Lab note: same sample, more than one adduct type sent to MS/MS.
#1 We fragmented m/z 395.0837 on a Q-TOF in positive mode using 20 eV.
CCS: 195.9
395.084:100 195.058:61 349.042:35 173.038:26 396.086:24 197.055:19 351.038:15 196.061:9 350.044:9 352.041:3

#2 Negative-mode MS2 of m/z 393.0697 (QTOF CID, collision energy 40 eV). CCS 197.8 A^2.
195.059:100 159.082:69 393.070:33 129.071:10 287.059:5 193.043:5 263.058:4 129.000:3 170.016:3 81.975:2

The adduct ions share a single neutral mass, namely 394.0764 from 395.0837 as [M+H]+, 394.0770 from 393.0697 as [M-H]-.
Q: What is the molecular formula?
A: C18H19ClN2O4S
Q: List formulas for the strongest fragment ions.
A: from the [M+H]+ precursor, 349.042 C16H14ClN2O3S+, 195.058 C11H12ClO+
Q: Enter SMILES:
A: CCOC(=O)c1csc(NC(=O)C2(c3ccc(Cl)cc3)CCOCC2)n1
